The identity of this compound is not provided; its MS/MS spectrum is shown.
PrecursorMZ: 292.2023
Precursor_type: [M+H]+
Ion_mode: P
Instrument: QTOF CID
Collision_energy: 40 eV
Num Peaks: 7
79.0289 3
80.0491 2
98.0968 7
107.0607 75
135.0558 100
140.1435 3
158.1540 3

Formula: C16H25N3O2. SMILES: CC(O)CC1CCCCCN1C(=O)CCc1cnccn1.
